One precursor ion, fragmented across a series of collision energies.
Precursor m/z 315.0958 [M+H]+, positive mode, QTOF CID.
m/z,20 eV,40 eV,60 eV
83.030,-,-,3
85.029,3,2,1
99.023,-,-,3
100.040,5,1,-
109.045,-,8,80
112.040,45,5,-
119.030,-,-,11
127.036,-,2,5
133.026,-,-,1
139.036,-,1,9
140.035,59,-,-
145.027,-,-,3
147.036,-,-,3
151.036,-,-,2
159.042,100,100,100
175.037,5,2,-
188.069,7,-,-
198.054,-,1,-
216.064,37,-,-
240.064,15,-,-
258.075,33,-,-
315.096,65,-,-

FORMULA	C14H13F3N2O3
SMILES	FC(F)(F)c1ccc(CNC(=O)COc2cc(C)on2)cc1
